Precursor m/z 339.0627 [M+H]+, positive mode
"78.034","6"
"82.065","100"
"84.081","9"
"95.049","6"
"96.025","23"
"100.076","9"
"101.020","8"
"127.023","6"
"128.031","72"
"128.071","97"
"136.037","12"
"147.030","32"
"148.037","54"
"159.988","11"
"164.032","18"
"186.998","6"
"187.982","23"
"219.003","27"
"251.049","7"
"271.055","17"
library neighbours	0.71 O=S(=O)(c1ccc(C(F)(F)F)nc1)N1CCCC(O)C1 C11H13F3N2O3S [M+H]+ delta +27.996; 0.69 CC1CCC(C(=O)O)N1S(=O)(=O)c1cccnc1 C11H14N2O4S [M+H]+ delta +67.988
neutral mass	338.0548
formula	C12H13F3N2O4S
groups	carboxylic acid, sulfonamide, pyridine, piperidine, trifluoromethyl
smiles	FC(F)(F)c1ncccc1S(=O)(=O)N1CCCCC1C(=O)O
instrument	Bruker timsTOF Pro 2
collision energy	40 eV
ccs	161.9
